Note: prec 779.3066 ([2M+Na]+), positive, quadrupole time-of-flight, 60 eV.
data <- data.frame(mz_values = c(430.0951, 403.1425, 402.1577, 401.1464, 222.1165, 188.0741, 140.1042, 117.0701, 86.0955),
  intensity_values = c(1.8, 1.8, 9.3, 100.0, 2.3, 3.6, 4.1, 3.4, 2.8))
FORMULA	C22H22N2O4
PRECURSOR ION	C44H44N4NaO8+
FRAGMENTS	117.0701 C9H9+
SMILES	O=C(O)C1CN(C(=O)c2ccc(N3CCCC3=O)cc2)CC1c1ccccc1
